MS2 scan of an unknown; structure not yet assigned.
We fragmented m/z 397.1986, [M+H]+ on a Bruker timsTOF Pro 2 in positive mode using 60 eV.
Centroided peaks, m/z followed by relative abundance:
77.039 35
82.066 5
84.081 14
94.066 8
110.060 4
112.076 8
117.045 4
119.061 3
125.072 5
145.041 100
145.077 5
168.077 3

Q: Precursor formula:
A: C20H25N6O3+
Q: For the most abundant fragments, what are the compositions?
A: 145.077 C9H9N2+, 145.041 C8H5N2O+, 125.072 C6H9N2O+, 112.076 C6H10NO+, 94.066 C6H8N+, 84.081 C5H10N+, 82.066 C5H8N+, 77.039 C6H5+
Q: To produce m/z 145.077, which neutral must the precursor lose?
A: C11H16N4O3
Q: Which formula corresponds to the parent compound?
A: C20H24N6O3
Q: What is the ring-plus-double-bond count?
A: 12
Q: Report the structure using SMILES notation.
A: Cc1noc(CCCNC(=O)N2CCC(c3nc(-c4ccccc4)no3)CC2)n1
